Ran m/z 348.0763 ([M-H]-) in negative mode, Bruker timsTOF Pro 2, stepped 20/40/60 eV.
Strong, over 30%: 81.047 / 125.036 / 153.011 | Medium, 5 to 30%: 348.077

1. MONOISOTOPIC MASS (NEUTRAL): 349.0829
2. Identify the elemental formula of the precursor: C16H15ClN3O4-
3. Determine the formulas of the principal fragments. 153.011 C8H6ClO-, 125.036 C5H5N2O2-, 81.047 C4H5N2-
4. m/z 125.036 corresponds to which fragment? C5H5N2O2-
5. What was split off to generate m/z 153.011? C8H9N3O3
6. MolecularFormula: C16H16ClN3O4
7. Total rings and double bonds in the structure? 10
8. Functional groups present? carboxylic acid, amide, benzene ring, morpholine, pyrazole, aryl chloride
9. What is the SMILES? Cn1ncc(C(=O)O)c1C(=O)N1CCOC(c2ccc(Cl)cc2)C1
